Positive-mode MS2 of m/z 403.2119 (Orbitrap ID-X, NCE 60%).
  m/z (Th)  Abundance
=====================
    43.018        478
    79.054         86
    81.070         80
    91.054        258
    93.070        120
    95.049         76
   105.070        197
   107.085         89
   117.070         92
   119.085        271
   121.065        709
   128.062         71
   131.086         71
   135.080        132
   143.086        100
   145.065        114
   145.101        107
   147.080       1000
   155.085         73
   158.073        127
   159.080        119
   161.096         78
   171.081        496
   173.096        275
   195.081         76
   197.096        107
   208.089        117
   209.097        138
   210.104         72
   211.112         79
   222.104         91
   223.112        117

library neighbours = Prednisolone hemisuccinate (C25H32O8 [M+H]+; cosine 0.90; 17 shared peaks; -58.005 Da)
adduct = [M+H]+
formula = C23H30O6
fragments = 173.096 C12H13O+; 171.081 C12H11O+; 147.080 C10H11O+; 121.065 C8H9O+; 43.018 C2H3O+
class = Lipids and lipid-like molecules > Steroids and steroid derivatives > Pregnane steroids
np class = Terpenoids / Steroids
smiles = C12(C)CC(O)C3C(CCC4=CC(=O)C=CC43C)C1CCC2(O)C(=O)COC(C)=O
name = prednisolone acetate
reported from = Rehmannia glutinosa
